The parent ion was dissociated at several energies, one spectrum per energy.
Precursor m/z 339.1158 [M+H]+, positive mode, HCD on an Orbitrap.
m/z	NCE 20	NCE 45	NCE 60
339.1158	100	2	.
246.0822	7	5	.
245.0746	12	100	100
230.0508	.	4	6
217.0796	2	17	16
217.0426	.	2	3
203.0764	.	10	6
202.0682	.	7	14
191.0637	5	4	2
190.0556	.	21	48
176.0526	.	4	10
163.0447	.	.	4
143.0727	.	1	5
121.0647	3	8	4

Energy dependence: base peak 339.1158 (C19H19N2O2S+) at low CE -> 245.0746 (C13H13N2OS+) at high CE.
1. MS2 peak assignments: 245.0746 C13H13N2OS+; 217.0796 C12H13N2S+; 190.0556 C10H10N2S+
2. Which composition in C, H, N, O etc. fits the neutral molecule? C19H18N2O2S
3. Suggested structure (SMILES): Cc1nc(-c2ccc(NC(=O)C(C)Oc3ccccc3)cc2)cs1
4. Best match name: N-[4-(2-methyl-1,3-thiazol-4-yl)phenyl]-2-phenoxypropanamide
